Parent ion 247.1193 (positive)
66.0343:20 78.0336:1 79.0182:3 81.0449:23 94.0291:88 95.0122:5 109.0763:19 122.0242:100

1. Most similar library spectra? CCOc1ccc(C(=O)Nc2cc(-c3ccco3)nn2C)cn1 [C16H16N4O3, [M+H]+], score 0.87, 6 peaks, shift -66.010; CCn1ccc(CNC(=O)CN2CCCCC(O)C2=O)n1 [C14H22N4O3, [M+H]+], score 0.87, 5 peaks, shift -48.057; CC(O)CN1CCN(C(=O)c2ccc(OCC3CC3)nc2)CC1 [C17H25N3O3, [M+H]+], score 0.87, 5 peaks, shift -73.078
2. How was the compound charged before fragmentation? [M+H]+
3. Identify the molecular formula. C12H14N4O2
4. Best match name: 6-hydroxy-N-[3-(1H-pyrazol-1-yl)propyl]pyridine-3-carboxamide
5. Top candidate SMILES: C(CNC(=O)c1ccc(O)nc1)Cn1cccn1
6. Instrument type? Bruker timsTOF Pro 2
7. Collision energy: 60 eV
8. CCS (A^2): 155.2
